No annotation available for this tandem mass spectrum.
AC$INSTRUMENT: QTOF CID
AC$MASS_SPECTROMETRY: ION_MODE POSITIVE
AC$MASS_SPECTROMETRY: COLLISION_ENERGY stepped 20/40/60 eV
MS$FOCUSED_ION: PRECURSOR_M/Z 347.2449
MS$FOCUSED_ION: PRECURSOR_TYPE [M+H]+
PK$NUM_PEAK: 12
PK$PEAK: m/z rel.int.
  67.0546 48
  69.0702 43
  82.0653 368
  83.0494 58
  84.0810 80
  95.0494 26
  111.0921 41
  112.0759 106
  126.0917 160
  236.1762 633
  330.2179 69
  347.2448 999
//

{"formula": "C19H30N4O2", "smiles": "C1(c2noc(CC3CCN(C(=O)C4CCCC4N)CC3)n2)CCCC1", "name": "rac-(1R,2S)-2-{4-[(3-cyclopentyl-1,2,4-oxadiazol-5-yl)methyl]piperidine-1-carbonyl}cyclopentan-1-amine"}
